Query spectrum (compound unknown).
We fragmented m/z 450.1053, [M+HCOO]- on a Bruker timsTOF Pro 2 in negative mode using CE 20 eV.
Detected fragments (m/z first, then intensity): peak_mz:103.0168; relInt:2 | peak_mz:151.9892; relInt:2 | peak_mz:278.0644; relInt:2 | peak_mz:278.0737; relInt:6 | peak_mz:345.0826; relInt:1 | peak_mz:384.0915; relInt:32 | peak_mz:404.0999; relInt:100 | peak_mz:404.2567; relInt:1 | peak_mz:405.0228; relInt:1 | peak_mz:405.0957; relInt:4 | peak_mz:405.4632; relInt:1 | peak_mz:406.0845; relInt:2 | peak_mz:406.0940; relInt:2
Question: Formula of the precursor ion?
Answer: C18H20ClF3N3O5-
Question: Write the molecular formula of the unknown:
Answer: C17H19ClF3N3O3
Question: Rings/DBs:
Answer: 8
Question: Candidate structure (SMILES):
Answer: O=C(NC(CO)CC(F)(F)F)C1CCN(c2noc3ccc(Cl)cc23)CC1
Question: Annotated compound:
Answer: 1-(5-chloro-1,2-benzoxazol-3-yl)-N-(4,4,4-trifluoro-1-hydroxybutan-2-yl)piperidine-4-carboxamide
